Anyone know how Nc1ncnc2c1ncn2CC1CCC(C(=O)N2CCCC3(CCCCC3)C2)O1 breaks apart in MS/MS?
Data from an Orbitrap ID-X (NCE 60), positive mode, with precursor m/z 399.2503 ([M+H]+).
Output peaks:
	264.1959 / 100 = C16H26NO2+
	218.1039 / 34 = C10H12N5O+
	180.1385 / 18 = C11H18NO+
	154.1590 / 21 = C10H20N+
	152.1433 / 17 = C10H18N+
	136.0617 / 35 = C5H6N5+
	128.0705 / 12 = C6H10NO2+
	95.0854 / 49 = C7H11+
	83.0490 / 22 = C5H7O+
	81.0698 / 35 = C6H9+
	67.0541 / 10 = C5H7+
	55.0542 / 9 = C4H7+
